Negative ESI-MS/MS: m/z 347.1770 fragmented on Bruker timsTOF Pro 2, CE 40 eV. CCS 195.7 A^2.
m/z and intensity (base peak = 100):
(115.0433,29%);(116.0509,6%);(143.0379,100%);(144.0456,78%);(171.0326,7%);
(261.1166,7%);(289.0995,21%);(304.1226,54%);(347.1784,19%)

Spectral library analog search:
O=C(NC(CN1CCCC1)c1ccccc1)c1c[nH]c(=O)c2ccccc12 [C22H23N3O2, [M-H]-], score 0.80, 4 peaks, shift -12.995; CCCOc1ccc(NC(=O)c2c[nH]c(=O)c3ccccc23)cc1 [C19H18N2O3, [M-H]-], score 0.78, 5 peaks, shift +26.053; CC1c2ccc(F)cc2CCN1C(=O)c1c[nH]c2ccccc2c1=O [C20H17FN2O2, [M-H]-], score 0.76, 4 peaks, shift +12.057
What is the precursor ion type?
[M-H]-
Which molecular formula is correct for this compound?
C22H24N2O2
What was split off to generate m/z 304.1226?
C3H7
Groups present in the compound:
amide; benzene ring; pyridine
Give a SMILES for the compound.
CCc1ccc(C(NC(=O)c2cc3ccccc3[nH]c2=O)C(C)C)cc1
